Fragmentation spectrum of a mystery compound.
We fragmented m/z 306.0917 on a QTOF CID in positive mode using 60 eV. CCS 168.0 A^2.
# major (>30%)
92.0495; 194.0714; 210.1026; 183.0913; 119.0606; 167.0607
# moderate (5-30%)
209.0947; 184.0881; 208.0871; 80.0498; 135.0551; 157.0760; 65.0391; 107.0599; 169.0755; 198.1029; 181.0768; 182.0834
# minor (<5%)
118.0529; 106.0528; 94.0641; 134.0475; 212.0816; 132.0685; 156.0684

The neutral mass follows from [M+H]+ as 306.0917 - 1.0073 = 305.0844 Da.
With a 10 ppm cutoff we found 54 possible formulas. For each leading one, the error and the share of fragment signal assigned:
C14H13ClFN5 +0.2 ppm, 100%
C9H10F3N7O2 -1.3 ppm, 100%
C14H15N3O3S +3.3 ppm, 99%
No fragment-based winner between C14H15N3O3S and C14H13ClFN5; C14H15N3O3S is assigned (+3.3 ppm, RDBE 9).
Fragment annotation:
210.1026 C13H12N3+, loss of CH4O3S
194.0714 C12H8N3+, loss of C2H8O3S
184.0881 C11H10N3+, loss of C3H6O3S
183.0913 C12H11N2+, loss of C2H5NO3S
167.0607 C11H7N2+, loss of C3H9NO3S
119.0606 C7H7N2+, loss of C7H9NO3S
92.0495 C6H6N+, loss of C8H10N2O3S
Fragment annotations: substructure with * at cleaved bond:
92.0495 *c1cccc(C)n1
The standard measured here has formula C14H15N3O3S and structure Cc1cccc(C(=O)Nc2ccccc2NS(C)(=O)=O)n1.
